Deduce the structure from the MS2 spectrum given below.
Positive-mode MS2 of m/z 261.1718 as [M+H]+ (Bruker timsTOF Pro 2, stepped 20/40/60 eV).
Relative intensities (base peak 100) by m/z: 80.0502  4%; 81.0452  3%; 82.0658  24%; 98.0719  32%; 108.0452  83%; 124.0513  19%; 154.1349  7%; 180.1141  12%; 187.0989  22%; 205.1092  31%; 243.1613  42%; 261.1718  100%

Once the [M+H]+ adduct is accounted for, M = 261.1718 - 1.0073 = 260.1645 Da.
The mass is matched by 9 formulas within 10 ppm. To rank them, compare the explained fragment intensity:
C14H20N4O +3.1 ppm, 100%
C11H21FN4O2 -1.3 ppm, 40%
C7H17FN10 +9.1 ppm, 30%
In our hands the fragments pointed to C14H20N4O: +3.1 ppm, RDBE 7.
With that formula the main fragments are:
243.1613 C14H19N4+, loss of water (H2O)
205.1092 C10H13N4O+, loss of C4H8
187.0989 C10H11N4+, loss of C4H10O
180.1141 C9H14N3O+, loss of C5H7N
154.1349 C8H16N3+, loss of C6H5NO
124.0513 C5H6N3O+, loss of C9H15N
108.0452 C6H6NO+, loss of C8H15N3
98.0719 C4H8N3+, loss of C10H13NO
82.0658 C5H8N+, loss of C9H13N3O
Portions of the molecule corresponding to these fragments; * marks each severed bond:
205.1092 *n1nc(NC(=O)c2cc[nH]c2C)cc1C
180.1141 *C(=O)Nc1cc(C)n(C(C)CC)n1
154.1349 *Nc1cc(C)n(C(C)CC)n1
124.0513 *C(=O)Nc1cc(C)n(*)n1
Verdict: CCC(C)n1nc(NC(=O)c2cc[nH]c2C)cc1C (formula C14H20N4O).
